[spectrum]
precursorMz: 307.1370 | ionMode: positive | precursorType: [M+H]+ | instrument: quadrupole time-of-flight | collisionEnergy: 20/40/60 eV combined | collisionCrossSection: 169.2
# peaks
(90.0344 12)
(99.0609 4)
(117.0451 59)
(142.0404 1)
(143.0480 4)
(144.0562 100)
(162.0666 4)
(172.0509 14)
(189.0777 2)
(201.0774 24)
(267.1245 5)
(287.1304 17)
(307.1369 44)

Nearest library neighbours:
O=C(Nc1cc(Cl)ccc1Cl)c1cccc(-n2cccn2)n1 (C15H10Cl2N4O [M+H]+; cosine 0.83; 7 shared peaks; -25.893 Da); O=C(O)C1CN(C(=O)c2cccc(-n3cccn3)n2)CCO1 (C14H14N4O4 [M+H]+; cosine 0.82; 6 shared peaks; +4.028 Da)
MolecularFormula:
C15H16F2N4O
Product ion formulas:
287.1304 C15H16FN4O+; 201.0774 C10H9N4O+; 172.0509 C9H6N3O+; 144.0562 C8H6N3+; 117.0451 C7H5N2+
What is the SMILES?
CC1CN(C(=O)c2cccc(-n3cccn3)n2)CCC1(F)F
